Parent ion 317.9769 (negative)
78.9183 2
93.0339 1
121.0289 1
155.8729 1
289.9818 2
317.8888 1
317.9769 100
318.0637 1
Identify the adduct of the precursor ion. [M-H]-. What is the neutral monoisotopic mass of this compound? 318.9844. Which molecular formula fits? C14H10BrNO3. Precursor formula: C14H9BrNO3-. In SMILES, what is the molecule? O=C(Nc1cccc(Br)c1)c1ccc2c(c1)OCO2. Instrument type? Orbitrap ID-X. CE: NCE 20.
